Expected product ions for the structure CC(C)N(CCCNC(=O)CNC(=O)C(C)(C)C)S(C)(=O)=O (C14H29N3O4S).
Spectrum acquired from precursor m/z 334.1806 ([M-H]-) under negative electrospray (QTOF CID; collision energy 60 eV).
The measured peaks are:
64.969[74] [HO2S-], 78.974[131], 78.987[274] [CH3O2S-], 93.997[237] [CH4NO2S-], 105.996[289] [C2H4NO2S-], 121.020[999] [C3H7NO2S-], 136.044[939] [C4H10NO2S-], 140.073[92] [C7H10NO2-]
Ion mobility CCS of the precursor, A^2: 180.7
